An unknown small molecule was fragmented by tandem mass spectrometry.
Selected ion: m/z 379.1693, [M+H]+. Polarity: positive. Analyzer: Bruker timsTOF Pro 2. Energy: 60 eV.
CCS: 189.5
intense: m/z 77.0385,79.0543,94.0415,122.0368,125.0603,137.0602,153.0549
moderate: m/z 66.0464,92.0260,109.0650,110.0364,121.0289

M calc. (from [M+H]+): 379.1693 - 1.0073 = 378.1620 Da
Mass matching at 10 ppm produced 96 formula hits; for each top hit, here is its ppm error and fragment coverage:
C19H26N2O4S +1.8 ppm, 100%
C14H21F3N6O3 -1.9 ppm, 100%
C11H22N8O7 +2.3 ppm, 100%
C24H23FO3 -2.9 ppm, 100%
Equally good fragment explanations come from C19H26N2O4S and C11H22N8O7. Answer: C19H26N2O4S, with +1.8 ppm error and RDBE 8.
Working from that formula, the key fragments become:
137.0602 C8H9O2+, loss of C11H18N2O2S
122.0368 C7H6O2+, loss of C12H21N2O2S
94.0415 C6H6O+, loss of C13H21N2O3S
79.0543 C6H7+, loss of C13H20N2O4S
77.0385 C6H5+, loss of C13H22N2O4S; phenyl
Annotated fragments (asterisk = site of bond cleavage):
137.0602 *c1ccc(OC)c(OC)c1
79.0543 *c1ccc(*)cc1
77.0385 *c1ccc(*)cc1
Result: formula C19H26N2O4S, SMILES CCN(CC)Cc1ccc(NS(=O)(=O)c2ccc(OC)c(OC)c2)cc1
Isomeric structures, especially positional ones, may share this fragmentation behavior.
